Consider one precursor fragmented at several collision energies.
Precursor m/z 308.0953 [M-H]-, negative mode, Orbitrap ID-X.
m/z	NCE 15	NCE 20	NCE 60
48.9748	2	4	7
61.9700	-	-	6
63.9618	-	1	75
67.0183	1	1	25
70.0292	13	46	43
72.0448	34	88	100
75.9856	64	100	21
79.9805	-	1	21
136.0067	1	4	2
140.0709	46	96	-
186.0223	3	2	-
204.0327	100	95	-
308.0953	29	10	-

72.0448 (C3H6NO-) becomes the base peak at high energy, while 204.0327 (C7H10NO4S-) holds that role at low energy.
What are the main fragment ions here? 204.0327 C7H10NO4S-, 140.0709 C7H10NO2-, 79.9805 H2NO2S-, 75.9856 CH2NOS-, 72.0448 C3H6NO-, 70.0292 C3H4NO-, 67.0183 C4H3O-, 63.9618 O2S-
Empirical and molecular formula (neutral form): C15H19NO4S
Give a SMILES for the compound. CC(O)(CNS(=O)(=O)CCc1ccccc1)c1ccco1
